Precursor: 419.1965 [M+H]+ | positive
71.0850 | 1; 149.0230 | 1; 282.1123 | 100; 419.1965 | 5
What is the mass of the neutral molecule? 418.1893
Which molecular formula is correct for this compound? C25H26N2O4
Neutral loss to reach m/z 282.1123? C8H11NO
Which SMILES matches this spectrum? CCOc1ccccc1NC(=O)c1cccc(NC(=O)COc2c(C)cccc2C)c1
Which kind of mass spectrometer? Orbitrap ID-X
Collision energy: 20% (normalized)
